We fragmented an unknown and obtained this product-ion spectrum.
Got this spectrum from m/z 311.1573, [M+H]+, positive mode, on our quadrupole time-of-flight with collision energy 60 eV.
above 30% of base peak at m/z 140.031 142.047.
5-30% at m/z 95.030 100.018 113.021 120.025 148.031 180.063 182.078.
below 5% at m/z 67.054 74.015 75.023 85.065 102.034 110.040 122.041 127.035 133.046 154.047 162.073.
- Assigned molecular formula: C16H20F2N2O2
- Propose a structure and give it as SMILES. N(C(=O)C1CCOCC1)C1CCN(c2c(F)cccc2F)C1
- So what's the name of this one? N-[1-(2,6-difluorophenyl)pyrrolidin-3-yl]oxane-4-carboxamide
